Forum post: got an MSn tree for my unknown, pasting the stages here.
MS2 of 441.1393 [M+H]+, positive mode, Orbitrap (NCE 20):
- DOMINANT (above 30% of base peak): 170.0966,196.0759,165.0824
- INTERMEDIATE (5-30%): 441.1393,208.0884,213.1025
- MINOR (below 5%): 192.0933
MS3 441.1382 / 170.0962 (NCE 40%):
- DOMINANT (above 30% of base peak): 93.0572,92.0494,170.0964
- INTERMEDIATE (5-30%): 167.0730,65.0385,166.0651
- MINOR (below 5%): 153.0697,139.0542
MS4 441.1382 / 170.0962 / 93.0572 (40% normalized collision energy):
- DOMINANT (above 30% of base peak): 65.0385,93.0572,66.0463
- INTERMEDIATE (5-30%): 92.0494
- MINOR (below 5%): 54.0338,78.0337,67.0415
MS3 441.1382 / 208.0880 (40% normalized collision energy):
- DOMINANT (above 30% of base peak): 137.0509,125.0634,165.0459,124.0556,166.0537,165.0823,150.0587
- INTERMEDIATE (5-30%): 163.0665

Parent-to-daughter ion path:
C22H22FN4O3S+, minus C10H10FN3O3S gives C12H12N+, minus C6H5 gives C6H7N+
C22H22FN4O3S+, minus C12H11NO2S gives C10H11FN3O+
- Assigned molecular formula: C22H21FN4O3S
- Give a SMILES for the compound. c1cccc(N(C(=O)NCCN2c3cc(F)ccc3N(C)S2(=O)=O)c2ccccc2)c1
